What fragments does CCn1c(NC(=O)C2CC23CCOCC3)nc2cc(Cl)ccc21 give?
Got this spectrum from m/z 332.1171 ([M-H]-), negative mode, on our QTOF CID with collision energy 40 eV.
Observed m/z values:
165.010 = 2; 166.018 = 100 <C7H5ClN3->; 191.997 = 3 <C8H3ClN3O->; 194.049 = 17 <C9H9ClN3->; 302.107 = 3 <C16H17ClN3O->; 304.086 = 11 <C15H15ClN3O2->; 332.116 = 4 <C17H19ClN3O2->
